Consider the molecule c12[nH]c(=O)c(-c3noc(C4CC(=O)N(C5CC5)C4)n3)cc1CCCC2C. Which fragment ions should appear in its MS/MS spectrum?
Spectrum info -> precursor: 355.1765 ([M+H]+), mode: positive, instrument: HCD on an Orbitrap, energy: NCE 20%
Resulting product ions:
70.0651, 4
124.0757, 4
152.0706, 4
204.1132, 100
258.1237, 8
286.1188, 11
355.1759, 82
